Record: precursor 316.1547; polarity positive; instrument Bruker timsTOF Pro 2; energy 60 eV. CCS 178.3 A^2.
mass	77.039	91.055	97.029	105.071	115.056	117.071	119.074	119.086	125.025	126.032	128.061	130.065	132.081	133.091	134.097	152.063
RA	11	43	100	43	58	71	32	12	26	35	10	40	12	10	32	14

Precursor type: [M+H]+
Fragment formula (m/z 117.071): C9H9+
What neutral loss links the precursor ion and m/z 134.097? C9H10O4
Formula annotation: C18H21NO4
Ring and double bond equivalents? 9
Structural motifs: phenol, tertiary amine, benzene ring, morpholine
Structure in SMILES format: Cc1ccccc1C1CN(Cc2cc(=O)c(O)co2)C(C)CO1
